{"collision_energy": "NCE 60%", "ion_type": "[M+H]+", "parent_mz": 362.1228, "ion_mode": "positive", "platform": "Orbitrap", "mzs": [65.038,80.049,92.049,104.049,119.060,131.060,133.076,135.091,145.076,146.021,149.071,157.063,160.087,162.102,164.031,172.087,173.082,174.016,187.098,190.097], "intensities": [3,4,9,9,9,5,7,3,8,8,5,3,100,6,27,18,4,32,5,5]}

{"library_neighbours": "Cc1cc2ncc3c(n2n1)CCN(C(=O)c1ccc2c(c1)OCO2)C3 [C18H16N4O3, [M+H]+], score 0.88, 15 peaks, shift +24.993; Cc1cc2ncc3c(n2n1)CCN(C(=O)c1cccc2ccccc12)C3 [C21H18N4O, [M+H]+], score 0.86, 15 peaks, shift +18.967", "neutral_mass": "361.1150", "candidate_formulas": "C17H14F3N5O (+1.3 ppm), C10H22F2N5O3PS (+1.7 ppm), C10H21ClFN5O6 (-2.5 ppm); 47 CHNOPSFCl formulas within 5 ppm", "formula": "C17H14F3N5O", "fragments": "174.016 C7H3F3NO+; 172.087 C10H10N3+; 160.087 C9H10N3+", "smiles": "Cc1cc2ncc3c(n2n1)CCN(C(=O)c1ccc(C(F)(F)F)nc1)C3"}
